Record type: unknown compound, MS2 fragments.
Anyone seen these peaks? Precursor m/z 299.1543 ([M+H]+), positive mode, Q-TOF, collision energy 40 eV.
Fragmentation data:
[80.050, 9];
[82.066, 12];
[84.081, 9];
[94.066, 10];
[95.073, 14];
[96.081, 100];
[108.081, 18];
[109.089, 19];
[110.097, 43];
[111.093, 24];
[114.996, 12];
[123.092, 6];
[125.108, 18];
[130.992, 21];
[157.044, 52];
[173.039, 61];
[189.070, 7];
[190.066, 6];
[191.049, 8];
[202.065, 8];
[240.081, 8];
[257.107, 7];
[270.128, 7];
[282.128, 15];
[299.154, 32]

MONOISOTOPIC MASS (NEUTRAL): 298.1463. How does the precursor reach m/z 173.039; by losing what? C7H14N2. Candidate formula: C13H22N4O2S. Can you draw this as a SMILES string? O=S(=O)(c1cn(C(C)C)cn1)N1CCCC2CNCC21.
